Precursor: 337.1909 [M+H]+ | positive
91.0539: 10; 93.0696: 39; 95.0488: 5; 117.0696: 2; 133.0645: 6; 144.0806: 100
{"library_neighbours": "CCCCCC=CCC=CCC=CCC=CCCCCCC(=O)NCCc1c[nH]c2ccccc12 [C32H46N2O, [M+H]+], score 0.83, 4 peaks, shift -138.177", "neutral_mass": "336.1838", "candidate_formulas": "C21H24N2O2 (-0.5 ppm), C11H22F2N8O2 (+0.7 ppm), C13H26ClFN6O (-1.3 ppm), C16H25ClN6 (+2.1 ppm), C16H27F3N2S (-3.2 ppm); 15 CHNOPSFCl formulas within 5 ppm", "formula": "C21H24N2O2", "precursor_ion": "C21H25N2O2+", "np_class": "Alkaloids > Tryptophan alkaloids", "smiles": "CCC1=CC2CN3CCc4c([nH]c5ccccc45)C(C(=O)OC)(C2)C13", "name": "Catharanthine", "reported_from": "Catharanthus roseus, Tabernaemontana divaricata, Tabernaemontana catharinensis, among others", "instrument": "Orbitrap ID-X", "collision_energy": "NCE 60%"}
